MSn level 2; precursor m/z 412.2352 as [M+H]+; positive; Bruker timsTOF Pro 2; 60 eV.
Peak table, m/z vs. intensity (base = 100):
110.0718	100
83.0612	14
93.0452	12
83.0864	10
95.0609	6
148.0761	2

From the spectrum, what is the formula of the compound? C22H29N5O3. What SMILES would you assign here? CNC(=O)c1cccc(CNC(=O)C(Cc2c[nH]cn2)NC(=O)C2CCCCC2)c1.
